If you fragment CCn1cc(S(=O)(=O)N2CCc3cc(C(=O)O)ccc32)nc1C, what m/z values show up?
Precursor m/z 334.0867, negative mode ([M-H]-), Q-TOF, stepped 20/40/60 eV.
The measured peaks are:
ABUNDANT (> 30 %):
334.0850 [C15H16N3O4S-] 161.0477 [C9H7NO2-] 117.0586 [C8H7N-] 116.0510 [C8H6N-]
LESS ABUNDANT (5–30 %):
290.0976 [C14H16N3O2S-] 172.0313 [C6H8N2O2S-] 160.0410 [C9H6NO2-] 109.0767 [C6H9N2-]
CCS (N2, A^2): 178.8
